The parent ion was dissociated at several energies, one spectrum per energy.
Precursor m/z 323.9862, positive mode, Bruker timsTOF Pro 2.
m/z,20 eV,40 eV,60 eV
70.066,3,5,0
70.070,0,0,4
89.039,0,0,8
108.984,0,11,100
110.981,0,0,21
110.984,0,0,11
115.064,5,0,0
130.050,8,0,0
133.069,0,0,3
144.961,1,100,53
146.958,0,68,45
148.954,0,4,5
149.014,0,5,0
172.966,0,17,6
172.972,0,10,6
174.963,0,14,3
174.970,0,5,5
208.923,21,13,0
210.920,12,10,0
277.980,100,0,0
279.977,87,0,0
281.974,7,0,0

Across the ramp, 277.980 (C10H10Cl2NO2S+) is the base peak at the low end and 108.984 (C6H2Cl+) at the high end.
Question: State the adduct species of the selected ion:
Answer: [M+H]+
Question: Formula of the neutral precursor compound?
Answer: C11H11Cl2NO4S
Question: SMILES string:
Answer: Clc1c(Cl)cccc1S(=O)(=O)N(CC=C)CC(=O)O
Question: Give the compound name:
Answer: 2-[N-(prop-2-en-1-yl)-2,3-dichlorobenzenesulfonamido]acetic acid
